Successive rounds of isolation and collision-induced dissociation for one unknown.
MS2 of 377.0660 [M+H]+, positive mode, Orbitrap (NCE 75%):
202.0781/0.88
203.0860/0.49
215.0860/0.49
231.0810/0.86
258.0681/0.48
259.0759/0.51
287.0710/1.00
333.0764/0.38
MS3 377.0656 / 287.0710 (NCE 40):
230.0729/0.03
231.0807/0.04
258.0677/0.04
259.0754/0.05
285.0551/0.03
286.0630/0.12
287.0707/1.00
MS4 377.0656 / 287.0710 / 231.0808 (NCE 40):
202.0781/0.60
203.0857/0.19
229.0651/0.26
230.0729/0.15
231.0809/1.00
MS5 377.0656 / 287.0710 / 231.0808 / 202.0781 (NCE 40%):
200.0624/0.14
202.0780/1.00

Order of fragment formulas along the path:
C21H13O7+, minus C2H2O4 gives C19H11O3+, minus C2O2 gives C17H11O+, minus CHO gives C16H10+
1. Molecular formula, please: C21H12O7
2. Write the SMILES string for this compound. O=C(O)c1ccc2c(c1)C(=O)OC21c2ccc(O)cc2Oc2cc(O)ccc21
3. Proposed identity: 5-Carboxyfluorescein
